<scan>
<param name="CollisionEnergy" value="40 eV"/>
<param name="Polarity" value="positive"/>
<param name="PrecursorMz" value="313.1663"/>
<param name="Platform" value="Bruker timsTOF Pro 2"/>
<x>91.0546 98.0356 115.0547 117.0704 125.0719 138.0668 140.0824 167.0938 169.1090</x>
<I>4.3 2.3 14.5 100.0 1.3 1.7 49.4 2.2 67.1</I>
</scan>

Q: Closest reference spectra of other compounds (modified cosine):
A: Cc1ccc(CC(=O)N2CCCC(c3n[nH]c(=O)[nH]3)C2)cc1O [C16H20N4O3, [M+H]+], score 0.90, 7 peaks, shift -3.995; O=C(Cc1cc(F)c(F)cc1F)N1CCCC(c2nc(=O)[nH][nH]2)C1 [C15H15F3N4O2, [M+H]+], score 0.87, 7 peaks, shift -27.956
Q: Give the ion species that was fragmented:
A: [M+H]+
Q: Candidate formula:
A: C17H20N4O2
Q: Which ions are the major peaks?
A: 169.1090 C7H13N4O+, 140.0824 C6H10N3O+, 117.0704 C9H9+
Q: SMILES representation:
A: O=C(C1Cc2ccccc2C1)N1CCCC(c2nc(=O)[nH][nH]2)C1
